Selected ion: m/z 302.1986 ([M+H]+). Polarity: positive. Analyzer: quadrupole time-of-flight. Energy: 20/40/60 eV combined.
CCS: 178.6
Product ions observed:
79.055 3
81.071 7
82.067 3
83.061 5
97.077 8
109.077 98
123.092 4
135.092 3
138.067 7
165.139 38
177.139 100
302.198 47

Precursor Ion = C16H24N5O+
Fragments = 177.139 C11H17N2+; 165.139 C10H17N2+; 109.077 C6H9N2+
Formula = C16H23N5O
Smiles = COc1cc(NCc2cn(C)nc2C2CCCCC2)ncn1
